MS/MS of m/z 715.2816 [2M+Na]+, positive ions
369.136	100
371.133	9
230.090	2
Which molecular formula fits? C17H22N4O2S
Structural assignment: Cc1cnc(C(C)(C)NC(=O)c2cc(N3CCOCC3)ccn2)s1
Instrument: Bruker timsTOF Pro 2
Energy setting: 20/40/60 eV combined
Collision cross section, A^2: 263.2
